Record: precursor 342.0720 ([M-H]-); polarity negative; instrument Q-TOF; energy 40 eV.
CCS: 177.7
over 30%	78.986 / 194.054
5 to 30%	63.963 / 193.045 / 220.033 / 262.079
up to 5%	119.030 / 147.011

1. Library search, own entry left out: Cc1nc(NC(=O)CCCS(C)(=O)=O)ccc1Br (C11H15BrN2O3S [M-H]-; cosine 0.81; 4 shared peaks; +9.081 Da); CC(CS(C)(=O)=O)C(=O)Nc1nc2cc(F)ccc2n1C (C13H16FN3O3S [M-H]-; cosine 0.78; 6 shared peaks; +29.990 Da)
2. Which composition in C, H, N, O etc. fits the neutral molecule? C14H15F2N3O3S
3. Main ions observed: 194.054 C9H6F2N3-; 78.986 CH3O2S-; 63.963 O2S-
4. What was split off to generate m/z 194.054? C5H8O3S
5. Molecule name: N-[3-(2,3-difluorophenyl)-1H-pyrazol-5-yl]-4-methanesulfonylbutanamide
6. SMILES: CS(=O)(=O)CCCC(=O)Nc1cc(-c2cccc(F)c2F)n[nH]1
